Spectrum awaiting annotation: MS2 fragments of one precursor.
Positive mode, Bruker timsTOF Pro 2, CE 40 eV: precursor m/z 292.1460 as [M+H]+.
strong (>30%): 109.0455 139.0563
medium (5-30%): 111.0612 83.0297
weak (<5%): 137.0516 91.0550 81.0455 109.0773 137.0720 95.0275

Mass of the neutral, [M+H]+ basis: 292.1460 - 1.0073 = 291.1387 Da
Formula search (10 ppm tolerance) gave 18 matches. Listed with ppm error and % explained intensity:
C8H18FN9S -0.9 ppm, 99%
C15H18FN3O2 +1.4 ppm, 100%
C13H23FNO3P -4.2 ppm, 100%
C10H21N5O3S +7.6 ppm, 100%
Product-ion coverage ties C15H18FN3O2 with C10H21N5O3S; formula assigned as C15H18FN3O2 (+1.4 ppm, RDBE 8).
Reading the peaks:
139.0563 C8H8FO+, loss of C7H11N3O
111.0612 C7H8F+, loss of C8H11N3O2
109.0455 C7H6F+, loss of C8H13N3O2; fluorobenzyl
83.0297 C5H4F+, loss of C10H15N3O2
Explained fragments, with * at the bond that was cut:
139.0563 *Cc1cc(F)ccc1OC
111.0612 *Cc1cc(F)ccc1*
109.0455 *Cc1cc(F)ccc1*
It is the C15H18FN3O2 compound drawn as COc1ccc(F)cc1CNC1CCOC1c1ccn[nH]1.
Heads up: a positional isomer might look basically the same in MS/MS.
